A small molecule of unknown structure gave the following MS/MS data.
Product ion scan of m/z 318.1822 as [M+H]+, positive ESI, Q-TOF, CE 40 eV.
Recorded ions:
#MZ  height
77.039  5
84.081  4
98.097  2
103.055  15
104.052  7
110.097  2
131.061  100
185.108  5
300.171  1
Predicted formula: C17H23N3O3. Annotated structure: COCC1CN(C(=O)Cn2ncc3ccccc32)CC(C)(C)O1.
